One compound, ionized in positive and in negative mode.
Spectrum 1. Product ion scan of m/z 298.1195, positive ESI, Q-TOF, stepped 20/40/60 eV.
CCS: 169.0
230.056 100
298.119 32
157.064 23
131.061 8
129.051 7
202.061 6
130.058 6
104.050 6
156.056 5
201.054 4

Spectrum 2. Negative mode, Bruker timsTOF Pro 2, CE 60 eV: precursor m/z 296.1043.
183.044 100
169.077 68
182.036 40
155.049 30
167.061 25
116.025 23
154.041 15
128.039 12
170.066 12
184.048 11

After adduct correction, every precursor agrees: 297.1122 from 298.1195 as [M+H]+, 297.1116 from 296.1043 as [M-H]-.
1. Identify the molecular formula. C16H15N3O3
2. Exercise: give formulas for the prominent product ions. from the [M+H]+ precursor, 230.056 C11H8N3O3+, 202.061 C10H8N3O2+, 156.056 C9H6N3+
3. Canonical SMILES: O=C(O)c1cc(-c2ccco2)nc2c1cnn2C1CCCC1
